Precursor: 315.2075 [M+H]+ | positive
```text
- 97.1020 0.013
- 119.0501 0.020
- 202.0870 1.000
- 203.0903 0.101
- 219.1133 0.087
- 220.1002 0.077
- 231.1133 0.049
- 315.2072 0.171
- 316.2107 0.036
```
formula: C19H26N2O2
precursor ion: C19H27N2O2+
fragments: 231.1133 C13H15N2O2+; 219.1133 C12H15N2O2+; 202.0870 C12H12NO2+
name: 3-[(2-oxopyrrolidin-1-yl)methyl]-N-{[1-(propan-2-yl)cyclopropyl]methyl}benzamide
smiles: C(=O)(NCC1(C(C)C)CC1)c1cccc(CN2CCCC2=O)c1
instrument: Bruker timsTOF Pro 2
collision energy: 20 eV
ccs: 179.6
